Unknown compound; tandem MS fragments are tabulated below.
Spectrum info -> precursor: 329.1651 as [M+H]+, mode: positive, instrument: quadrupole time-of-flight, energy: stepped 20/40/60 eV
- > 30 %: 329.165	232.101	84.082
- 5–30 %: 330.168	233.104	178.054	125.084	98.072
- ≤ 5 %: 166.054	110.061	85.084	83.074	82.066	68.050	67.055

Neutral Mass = 328.1569
Fragments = 232.101 C10H18NO3S+; 98.072 C4H8N3+; 84.082 C5H10N+
Formula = C14H24N4O3S
Smiles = CCCS(=O)(=O)CC(=O)N1CCCC(n2nc(C)nc2C)C1
Name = 1-[3-(3,5-dimethyl-1H-1,2,4-triazol-1-yl)piperidin-1-yl]-2-(propane-1-sulfonyl)ethan-1-one
